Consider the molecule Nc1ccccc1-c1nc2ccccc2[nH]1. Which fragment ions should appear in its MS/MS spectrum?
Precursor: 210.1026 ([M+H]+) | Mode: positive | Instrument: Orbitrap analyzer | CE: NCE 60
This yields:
above 30% of base peak: 65.038 92.049 210.103. 5-30%: 93.057 119.060 169.076 182.084 183.092 193.076. below 5%: 131.060 192.068 209.095.
